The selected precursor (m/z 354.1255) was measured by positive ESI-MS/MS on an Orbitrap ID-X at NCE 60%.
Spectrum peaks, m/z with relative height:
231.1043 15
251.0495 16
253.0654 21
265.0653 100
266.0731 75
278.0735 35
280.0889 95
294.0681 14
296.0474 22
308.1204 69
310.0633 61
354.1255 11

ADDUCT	[M+H]+
NEUTRAL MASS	353.1183
FRAGMENTS	310.0633 C18H13ClNO2+, 308.1204 C20H19ClN+, 280.0889 C18H15ClN+, 278.0735 C18H13ClN+, 266.0731 C17H13ClN+
NEUTRAL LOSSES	CH2O2 (formic acid (or H2O + CO)) to 308.1204, C3H6O2 (C3H6O2 (methyl acetate or propionic acid)) to 280.0889, C4H8O2 (C4H8O2) to 266.0731
FORMULA	C21H20ClNO2
RDBE	12
CLASS	Quinolines and derivatives / Phenylquinolines
GROUPS	carboxylic acid; benzene ring; pyridine; aryl chloride
NAME	HIV-1 integrase inhibitor 2
SMILES	CCCC(C(=O)O)c1c(C)nc2ccc(Cl)cc2c1-c1ccccc1
